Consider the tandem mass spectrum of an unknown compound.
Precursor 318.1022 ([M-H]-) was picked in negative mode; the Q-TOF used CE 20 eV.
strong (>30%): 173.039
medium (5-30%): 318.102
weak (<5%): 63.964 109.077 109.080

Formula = C14H17N5O2S
Groups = aniline nitrogen, sulfonamide, benzene ring, imidazole
Smiles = CCn1cc(S(=O)(=O)Nc2ccc3[nH]c(C)nc3c2)nc1C
